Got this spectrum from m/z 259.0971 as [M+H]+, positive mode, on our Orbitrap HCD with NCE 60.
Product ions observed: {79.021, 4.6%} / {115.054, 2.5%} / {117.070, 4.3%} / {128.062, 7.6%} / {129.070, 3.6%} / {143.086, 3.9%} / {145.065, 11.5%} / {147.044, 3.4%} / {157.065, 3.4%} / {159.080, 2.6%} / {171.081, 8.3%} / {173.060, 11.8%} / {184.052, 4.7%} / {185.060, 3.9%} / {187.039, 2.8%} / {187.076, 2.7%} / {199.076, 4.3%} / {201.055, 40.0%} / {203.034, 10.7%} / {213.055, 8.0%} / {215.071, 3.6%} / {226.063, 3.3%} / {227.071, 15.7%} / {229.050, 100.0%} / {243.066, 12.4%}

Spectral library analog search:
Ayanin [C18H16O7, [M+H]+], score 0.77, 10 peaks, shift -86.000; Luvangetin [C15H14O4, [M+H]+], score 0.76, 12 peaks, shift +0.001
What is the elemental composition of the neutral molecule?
C15H14O4
What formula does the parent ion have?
C15H15O4+
Determine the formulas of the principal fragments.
229.050 C13H9O4+, 227.071 C14H11O3+, 201.055 C12H9O3+
So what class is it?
Phenylpropanoids and polyketides > Coumarins and derivatives > Pyranocoumarins
Which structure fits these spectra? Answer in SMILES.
C1(C)(C)C=Cc2c(cc3oc(=O)ccc3c2OC)O1
Proper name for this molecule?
Xanthoxyletin
